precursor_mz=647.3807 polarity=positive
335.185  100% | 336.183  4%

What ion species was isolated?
[2M+Na]+
Q: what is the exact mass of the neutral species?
312.1950
Elemental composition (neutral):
C18H24N4O
Proposed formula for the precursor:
C36H48N8NaO2+
Identify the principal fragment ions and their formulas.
335.185 C18H24N4NaO+
MS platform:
Bruker timsTOF Pro 2
Collision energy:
40 eV
CCS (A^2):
263.6
